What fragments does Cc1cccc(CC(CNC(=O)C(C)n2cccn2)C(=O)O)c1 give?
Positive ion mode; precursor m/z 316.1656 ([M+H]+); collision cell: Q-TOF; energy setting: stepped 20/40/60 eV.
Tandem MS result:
(91.055 54) C7H7+
(95.061 92) C5H7N2+
(115.055 24) C9H7+
(116.063 33) C9H8+
(129.071 15) C10H9+
(131.086 85) C10H11+
(135.061 17)
(140.083 82) C6H10N3O+
(152.083 9) C7H10N3O+
(159.081 100) C11H11O+
(298.155 19) C17H20N3O2+
(316.165 17) C17H22N3O3+
Collision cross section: 171.0
